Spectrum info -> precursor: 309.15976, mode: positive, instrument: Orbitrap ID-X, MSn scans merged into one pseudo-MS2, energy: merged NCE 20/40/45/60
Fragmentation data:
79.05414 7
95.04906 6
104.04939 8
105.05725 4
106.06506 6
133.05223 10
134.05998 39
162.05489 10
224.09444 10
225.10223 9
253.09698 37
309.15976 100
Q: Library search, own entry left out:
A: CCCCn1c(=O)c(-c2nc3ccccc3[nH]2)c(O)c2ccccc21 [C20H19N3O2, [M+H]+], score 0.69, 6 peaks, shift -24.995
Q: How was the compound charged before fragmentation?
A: [M+H]+
Q: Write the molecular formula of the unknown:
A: C19H20N2O2
Q: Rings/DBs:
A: 11
Q: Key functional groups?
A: amide; benzene ring; pyridine; furan
Q: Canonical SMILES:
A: CCCCN(C(=O)c1cc2nc(C)ccc2o1)c1ccccc1
